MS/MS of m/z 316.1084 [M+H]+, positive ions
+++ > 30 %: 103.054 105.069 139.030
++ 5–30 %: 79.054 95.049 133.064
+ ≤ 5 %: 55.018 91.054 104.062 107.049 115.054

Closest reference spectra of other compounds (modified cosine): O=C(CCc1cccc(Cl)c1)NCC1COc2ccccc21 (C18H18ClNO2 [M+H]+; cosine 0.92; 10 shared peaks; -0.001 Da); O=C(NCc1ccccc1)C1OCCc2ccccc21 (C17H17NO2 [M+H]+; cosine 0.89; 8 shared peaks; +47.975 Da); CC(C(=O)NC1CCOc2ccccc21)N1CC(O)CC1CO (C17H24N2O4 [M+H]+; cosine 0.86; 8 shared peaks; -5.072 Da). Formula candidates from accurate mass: C13H19Cl2N5 (-2.0 ppm), C10H22ClN3O4S (-2.6 ppm), C9H19F2N5OS2 (+3.9 ppm), C18H18ClNO2 (-4.7 ppm); 27 CHNOPSFCl formulas within 5 ppm. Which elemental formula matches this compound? C18H18ClNO2. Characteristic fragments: 91.054 = benzyl/tropylium. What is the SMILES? N(CCc1cccc(Cl)c1)C(=O)C1COc2ccccc2C1. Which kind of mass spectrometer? Orbitrap ID-X. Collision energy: NCE 60.
